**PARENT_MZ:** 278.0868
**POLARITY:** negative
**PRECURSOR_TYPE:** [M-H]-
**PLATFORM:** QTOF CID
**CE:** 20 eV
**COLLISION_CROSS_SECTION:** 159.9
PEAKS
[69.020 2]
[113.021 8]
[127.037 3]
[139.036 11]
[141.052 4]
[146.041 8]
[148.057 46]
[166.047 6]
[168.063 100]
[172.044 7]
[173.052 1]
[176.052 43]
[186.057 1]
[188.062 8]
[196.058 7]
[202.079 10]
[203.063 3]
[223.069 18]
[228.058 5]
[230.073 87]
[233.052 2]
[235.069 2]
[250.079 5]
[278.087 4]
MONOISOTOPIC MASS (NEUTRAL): 279.0932. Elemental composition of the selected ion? C12H10F2N5O-. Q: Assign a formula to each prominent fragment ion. 176.052 C10H7FNO-, 168.063 C9H8F2N-, 148.057 C9H7FN-, 139.036 C8H5F2-, 113.021 C6H3F2-. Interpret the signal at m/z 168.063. C9H8F2N-. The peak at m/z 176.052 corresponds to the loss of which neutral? C2H3FN4. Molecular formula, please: C12H11F2N5O. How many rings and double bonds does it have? 9. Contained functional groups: amide, benzene ring, aryl fluoride. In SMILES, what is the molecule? O=C(Cn1cnnn1)N1CCc2c(F)ccc(F)c2C1.
